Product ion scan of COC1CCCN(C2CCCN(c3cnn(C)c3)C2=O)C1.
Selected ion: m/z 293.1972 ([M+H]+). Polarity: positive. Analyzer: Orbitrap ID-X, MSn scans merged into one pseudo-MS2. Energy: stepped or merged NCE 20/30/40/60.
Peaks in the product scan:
strong (>30%): 150.1025 [C8H12N3+] 261.1709 [C14H21N4O+] 293.1975 [C15H25N4O2+]
medium (5-30%): 82.0649 [C5H8N+] 84.0806 [C5H10N+] 108.0555 [C5H6N3+] 136.1120 [C9H14N+] 168.1383 [C10H18NO+] 231.1605 [C13H19N4+]
weak (<5%): 42.0338 [C2H4N+] 68.0493 [C4H6N+] 83.0727 [C5H9N+]
